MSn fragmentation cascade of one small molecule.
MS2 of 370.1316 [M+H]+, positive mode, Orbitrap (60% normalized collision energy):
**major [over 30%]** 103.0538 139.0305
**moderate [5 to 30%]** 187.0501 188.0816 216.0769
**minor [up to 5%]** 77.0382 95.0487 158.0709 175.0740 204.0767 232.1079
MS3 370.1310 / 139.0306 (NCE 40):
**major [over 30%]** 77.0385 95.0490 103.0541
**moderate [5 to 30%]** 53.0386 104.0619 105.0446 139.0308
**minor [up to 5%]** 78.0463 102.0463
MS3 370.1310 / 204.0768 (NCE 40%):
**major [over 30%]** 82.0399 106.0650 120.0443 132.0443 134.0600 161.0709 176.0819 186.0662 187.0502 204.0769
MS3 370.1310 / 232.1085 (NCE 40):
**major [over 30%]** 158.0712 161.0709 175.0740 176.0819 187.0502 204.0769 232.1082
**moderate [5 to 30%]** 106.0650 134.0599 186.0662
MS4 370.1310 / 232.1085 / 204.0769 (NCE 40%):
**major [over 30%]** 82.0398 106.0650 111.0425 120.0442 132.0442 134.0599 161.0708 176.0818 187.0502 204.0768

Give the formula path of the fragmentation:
C20H21ClN3O2+, minus C12H13N3O2 gives C8H8Cl+
C20H21ClN3O2+, minus C10H11Cl gives C10H10N3O2+
C20H21ClN3O2+, minus C8H7Cl gives C12H14N3O2+, minus C2H4 gives C10H10N3O2+
FORMULA	C20H20ClN3O2
SMILES	CCOc1ccccc1-n1ccnc(NCCc2ccc(Cl)cc2)c1=O
